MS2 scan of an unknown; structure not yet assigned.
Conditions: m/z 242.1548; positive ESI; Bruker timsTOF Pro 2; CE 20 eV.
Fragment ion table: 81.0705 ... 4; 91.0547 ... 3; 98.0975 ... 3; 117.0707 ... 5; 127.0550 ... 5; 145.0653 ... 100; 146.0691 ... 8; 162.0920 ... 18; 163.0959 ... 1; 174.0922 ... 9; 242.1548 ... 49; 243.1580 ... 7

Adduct [M+H-CH3OH]+ -> M = 242.1548 + 31.0189 = 273.1737 Da
8 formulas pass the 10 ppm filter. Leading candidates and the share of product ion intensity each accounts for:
C14H24FNO3 -1.0 ppm, 6%
C17H23NO2 +3.1 ppm, 90%
C7H21F2N7O2 +4.6 ppm, 88%
C12H23F4NO +7.9 ppm, 69%
C10H20FN7O +8.8 ppm, 24%
Result: C17H23NO2 (+3.1 ppm, RDBE 7). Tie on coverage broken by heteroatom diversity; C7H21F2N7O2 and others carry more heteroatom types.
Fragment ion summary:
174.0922 C11H12NO+, loss of C5H8
162.0920 C10H12NO+, loss of C6H8
145.0653 C10H9O+, loss of C6H11N
127.0550 C10H7+, loss of C6H13NO
117.0707 C9H9+, loss of C7H11NO
98.0975 C6H12N+, loss of C10H8O
81.0705 C6H9+, loss of C10H11NO
The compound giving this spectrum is (1S,2S)-N-[2-(1-methoxycyclobutyl)ethyl]-2-phenylcyclopropane-1-carboxamide, C17H23NO2, SMILES COC1(CCNC(=O)C2CC2c2ccccc2)CCC1.
